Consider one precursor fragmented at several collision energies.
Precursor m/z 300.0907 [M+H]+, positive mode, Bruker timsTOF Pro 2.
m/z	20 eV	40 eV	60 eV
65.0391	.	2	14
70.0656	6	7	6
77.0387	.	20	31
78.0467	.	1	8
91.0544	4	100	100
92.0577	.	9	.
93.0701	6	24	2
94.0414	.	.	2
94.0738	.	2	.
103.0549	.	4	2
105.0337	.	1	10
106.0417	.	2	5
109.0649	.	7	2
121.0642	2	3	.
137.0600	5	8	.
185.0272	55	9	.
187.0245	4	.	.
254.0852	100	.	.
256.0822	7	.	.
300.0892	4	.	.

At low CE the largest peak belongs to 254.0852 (C12H16NO3S+); by high CE, 91.0544 (C7H7+) is largest.
Question: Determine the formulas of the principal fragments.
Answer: 254.0852 C12H16NO3S+, 185.0272 C8H9O3S+, 93.0701 C7H9+, 91.0544 C7H7+, 77.0387 C6H5+, 65.0391 C5H5+
Question: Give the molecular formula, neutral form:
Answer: C13H17NO5S
Question: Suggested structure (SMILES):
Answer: COc1ccc(C)cc1S(=O)(=O)N1CCCC1C(=O)O
